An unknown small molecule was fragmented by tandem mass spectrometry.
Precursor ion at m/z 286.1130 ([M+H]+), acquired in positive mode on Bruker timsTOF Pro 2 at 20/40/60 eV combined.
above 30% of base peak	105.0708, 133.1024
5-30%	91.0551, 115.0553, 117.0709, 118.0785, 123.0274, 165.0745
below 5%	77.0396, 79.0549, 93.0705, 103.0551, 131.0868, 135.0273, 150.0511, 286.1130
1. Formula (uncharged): C14H15N5S
2. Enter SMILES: CC(C)c1ccc(CSc2ccc3nnnn3n2)cc1
3. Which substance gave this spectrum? 6-({[4-(propan-2-yl)phenyl]methyl}sulfanyl)-[1,2,3,4]tetrazolo[1,5-b]pyridazine
